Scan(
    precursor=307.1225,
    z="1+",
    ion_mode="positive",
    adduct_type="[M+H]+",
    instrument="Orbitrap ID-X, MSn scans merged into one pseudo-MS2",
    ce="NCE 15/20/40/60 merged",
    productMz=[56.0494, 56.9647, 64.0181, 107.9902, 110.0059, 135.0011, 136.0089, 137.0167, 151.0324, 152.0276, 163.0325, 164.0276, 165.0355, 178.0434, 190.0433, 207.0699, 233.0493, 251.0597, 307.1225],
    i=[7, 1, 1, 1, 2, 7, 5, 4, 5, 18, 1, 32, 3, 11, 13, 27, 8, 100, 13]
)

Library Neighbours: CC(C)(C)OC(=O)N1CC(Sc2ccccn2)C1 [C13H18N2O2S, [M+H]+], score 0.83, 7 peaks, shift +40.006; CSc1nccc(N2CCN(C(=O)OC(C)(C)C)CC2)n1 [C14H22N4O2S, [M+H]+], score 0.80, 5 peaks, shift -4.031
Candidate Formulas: C14H18N4O2S (+0.6 ppm), C9H13F3N8O (-4.0 ppm), C8H21Cl2FN6O (+4.7 ppm), C12H23N2O3PS (-4.8 ppm); 22 CHNOPSFCl formulas within 5 ppm
Formula: C14H18N4O2S
Smiles: CC(C)(C)OC(=O)NC1CN(c2ncnc3ccsc23)C1
